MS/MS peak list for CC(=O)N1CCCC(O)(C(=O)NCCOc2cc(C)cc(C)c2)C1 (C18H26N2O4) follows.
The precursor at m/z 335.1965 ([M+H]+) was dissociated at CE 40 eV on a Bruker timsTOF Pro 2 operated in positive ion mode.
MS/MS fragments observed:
-----
84.0813 : 41;
98.0607 : 34;
100.0764 : 100;
110.0608 : 37;
142.0873 : 91;
153.1034 : 74;
166.1236 : 16;
171.1140 : 35
-----
Ion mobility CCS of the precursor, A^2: 176.7
